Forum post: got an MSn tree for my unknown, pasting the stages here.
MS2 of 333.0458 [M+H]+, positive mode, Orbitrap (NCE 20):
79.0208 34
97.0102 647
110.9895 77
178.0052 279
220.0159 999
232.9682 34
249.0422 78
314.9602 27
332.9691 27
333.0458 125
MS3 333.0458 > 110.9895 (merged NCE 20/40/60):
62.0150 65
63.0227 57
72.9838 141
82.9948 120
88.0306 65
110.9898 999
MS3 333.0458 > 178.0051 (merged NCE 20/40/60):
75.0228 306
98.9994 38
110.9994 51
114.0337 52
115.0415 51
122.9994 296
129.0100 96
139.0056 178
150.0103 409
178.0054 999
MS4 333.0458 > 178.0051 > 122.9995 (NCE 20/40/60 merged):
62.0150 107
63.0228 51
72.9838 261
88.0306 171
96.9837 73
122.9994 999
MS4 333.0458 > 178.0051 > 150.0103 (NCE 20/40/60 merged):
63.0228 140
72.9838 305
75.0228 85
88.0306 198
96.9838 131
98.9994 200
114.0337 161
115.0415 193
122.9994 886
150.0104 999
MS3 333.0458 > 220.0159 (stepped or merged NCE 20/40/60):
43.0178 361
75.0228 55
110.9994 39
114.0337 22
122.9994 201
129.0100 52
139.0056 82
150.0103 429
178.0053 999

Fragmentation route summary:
C16H14ClN2O2S+ -(C7H9NOS)-> C9H5ClNO+ -(C2HNO)-> C7H4Cl+
C16H14ClN2O2S+ -(C7H9NOS)-> C9H5ClNO+ -(CO)-> C8H5ClN+
C16H14ClN2O2S+ -(C5H7NS)-> C11H7ClNO2+
formula: C16H13ClN2O2S
smiles: Cc1onc(-c2ccccc2Cl)c1C(=O)NCc1ccsc1
